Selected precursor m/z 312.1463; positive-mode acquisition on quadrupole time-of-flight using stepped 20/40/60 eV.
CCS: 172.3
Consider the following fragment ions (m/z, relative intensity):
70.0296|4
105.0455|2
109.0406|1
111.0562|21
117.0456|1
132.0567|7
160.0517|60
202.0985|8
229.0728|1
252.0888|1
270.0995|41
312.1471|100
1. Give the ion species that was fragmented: [M+H]+
2. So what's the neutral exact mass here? 311.1382
3. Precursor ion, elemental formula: C16H18N5O2+
4. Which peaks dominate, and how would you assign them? 270.0995 C13H12N5O2+; 202.0985 C11H12N3O+; 160.0517 C8H6N3O+; 132.0567 C7H6N3+; 111.0562 C5H7N2O+
5. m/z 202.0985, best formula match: C11H12N3O+
6. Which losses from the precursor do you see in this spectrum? C3H6 (propene) to 270.0995
7. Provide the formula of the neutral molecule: C16H17N5O2
8. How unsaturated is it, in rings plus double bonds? 11
9. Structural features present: amide; methoxy; benzene ring; imidazole; pyrimidine
10. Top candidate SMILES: COc1cc(C(=O)Nc2nc3ccccc3n2C(C)C)ncn1
